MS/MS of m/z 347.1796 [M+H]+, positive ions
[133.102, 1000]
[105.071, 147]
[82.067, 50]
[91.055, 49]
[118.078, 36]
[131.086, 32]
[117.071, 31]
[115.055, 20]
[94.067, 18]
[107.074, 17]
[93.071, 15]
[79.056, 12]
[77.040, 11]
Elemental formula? C19H26N2O2S. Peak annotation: 133.102 C10H13+; 118.078 C9H10+; 105.071 C8H9+; 91.055 C7H7+; 82.067 C5H8N+. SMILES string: Cc1cc(C)c(C)c(S(=O)(=O)N2CCC(n3cccc3)CC2)c1C. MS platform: Bruker timsTOF Pro 2. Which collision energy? 40 eV. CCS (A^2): 185.7.
